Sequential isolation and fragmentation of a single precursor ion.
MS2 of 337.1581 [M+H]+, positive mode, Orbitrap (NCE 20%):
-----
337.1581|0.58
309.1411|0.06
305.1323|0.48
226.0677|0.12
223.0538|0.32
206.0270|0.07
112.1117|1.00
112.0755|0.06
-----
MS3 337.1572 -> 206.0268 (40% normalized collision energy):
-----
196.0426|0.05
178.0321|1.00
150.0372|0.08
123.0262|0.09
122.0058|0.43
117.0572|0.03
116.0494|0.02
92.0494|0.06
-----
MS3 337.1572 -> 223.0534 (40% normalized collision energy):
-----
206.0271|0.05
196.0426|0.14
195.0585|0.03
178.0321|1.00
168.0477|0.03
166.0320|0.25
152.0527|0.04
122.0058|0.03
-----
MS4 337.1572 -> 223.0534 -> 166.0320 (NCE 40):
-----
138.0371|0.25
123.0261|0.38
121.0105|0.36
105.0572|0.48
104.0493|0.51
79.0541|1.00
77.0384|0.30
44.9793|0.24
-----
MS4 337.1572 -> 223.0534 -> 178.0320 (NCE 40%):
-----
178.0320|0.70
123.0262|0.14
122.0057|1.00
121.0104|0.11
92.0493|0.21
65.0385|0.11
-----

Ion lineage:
C17H25N2O3S+ -(C7H17NO)-> C10H8NO2S+
C17H25N2O3S+ -(C7H14O)-> C10H11N2O2S+ -(C2H3NO)-> C8H8NOS+
C17H25N2O3S+ -(C7H14O)-> C10H11N2O2S+ -(CH3NO)-> C9H8NOS+
Formula: C17H24N2O3S
Smiles: COC(=O)c1c(NC(=O)CNC2CCCCC2)sc2c1CCC2
Name: methyl 2-{[(cyclohexylamino)acetyl]amino}-5,6-dihydro-4H-cyclopenta[b]thiophene-3-carboxylate
